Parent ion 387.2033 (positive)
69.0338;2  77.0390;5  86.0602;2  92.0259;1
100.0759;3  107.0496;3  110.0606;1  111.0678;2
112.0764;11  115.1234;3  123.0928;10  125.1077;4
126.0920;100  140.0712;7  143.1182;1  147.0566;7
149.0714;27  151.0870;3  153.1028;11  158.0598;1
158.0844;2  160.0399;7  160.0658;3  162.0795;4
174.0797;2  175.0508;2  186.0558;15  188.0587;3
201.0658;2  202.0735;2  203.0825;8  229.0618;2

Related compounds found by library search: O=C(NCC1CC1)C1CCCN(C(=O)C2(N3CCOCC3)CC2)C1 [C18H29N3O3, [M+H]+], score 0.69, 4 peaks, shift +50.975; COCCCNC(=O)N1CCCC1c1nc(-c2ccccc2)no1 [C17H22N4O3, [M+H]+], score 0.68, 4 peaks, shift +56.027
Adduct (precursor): [M+H]+
What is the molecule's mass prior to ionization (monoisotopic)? 386.1954
Formula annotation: C20H26N4O4
Fragment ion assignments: 186.0558 C11H8NO2+, 149.0714 C8H9N2O+, 126.0920 C7H12NO+
Signature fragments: 77.0390 = phenyl
Structure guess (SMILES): COc1ccc(-c2noc(CCCC(=O)N3CCN(C)C(=O)C3(C)C)n2)cc1
Instrument: Bruker timsTOF Pro 2
CE: 60 eV
CCS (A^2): 196.5
